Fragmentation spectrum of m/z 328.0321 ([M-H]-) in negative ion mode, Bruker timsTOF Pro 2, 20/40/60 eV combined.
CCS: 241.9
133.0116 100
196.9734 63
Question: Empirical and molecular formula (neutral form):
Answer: C13H15NO5S2
Question: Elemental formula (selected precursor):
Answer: C13H14NO5S2-
Question: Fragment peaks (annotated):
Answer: 196.9734 C8H5O2S2-; 133.0116 C8H5S-
Question: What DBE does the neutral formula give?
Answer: 7
Question: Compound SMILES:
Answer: COC(=O)C(C)(CO)NS(=O)(=O)c1csc2ccccc12
Question: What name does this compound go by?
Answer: methyl 2-(1-benzothiophene-3-sulfonamido)-3-hydroxy-2-methylpropanoate
